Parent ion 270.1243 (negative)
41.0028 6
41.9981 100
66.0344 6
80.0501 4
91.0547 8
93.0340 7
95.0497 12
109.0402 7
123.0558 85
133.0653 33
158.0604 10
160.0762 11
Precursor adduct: [M-H]-. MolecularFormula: C15H17N3O2. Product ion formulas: 160.0762 C10H10NO-, 158.0604 C10H8NO-, 133.0653 C9H9O-, 123.0558 C6H7N2O-, 41.9981 CNO-. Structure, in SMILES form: Cc1ccc(C(=O)N2CCC(c3cc(O)[nH]n3)C2)cc1. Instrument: Orbitrap ID-X. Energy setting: NCE 60.
